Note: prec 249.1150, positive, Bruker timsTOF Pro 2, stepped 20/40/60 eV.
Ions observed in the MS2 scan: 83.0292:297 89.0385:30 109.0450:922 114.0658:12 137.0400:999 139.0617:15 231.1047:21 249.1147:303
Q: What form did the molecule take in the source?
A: [M+H]+
Q: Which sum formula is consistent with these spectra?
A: C12H13FN4O
Q: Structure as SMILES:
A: Cc1ccc(F)cc1C(=O)Nc1nnc(C)n1C
